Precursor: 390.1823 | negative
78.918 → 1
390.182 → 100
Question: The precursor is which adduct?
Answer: [M-H]-
Question: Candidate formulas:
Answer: C23H25N3O3 (0.0 ppm), C10H24F3N9O4 (-1.9 ppm), C16H31ClN5O2P (-2.1 ppm), C11H28F2N7O4P (-3.2 ppm), C13H26FN9O2S (-4.7 ppm); 37 CHNOPSFCl formulas within 5 ppm
Question: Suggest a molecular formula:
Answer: C23H25N3O3
Question: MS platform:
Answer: Orbitrap ID-X
Question: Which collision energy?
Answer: NCE 20
